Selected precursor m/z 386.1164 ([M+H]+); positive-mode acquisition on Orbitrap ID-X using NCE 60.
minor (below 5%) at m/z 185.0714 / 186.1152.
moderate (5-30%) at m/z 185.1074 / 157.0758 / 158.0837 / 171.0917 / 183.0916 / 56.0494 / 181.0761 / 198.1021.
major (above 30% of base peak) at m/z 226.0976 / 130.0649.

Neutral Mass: 385.1096
Formula: C19H19N3O4S
Precursor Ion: C19H20N3O4S+
Fragments: 226.0976 C13H12N3O+; 198.1021 C12H12N3+; 158.0837 C10H10N2+; 157.0758 C10H9N2+; 56.0494 C3H6N+
Smiles: Cn1nc(-c2ccccc2)cc1C(=O)N1CC(S(=O)(=O)Cc2ccco2)C1
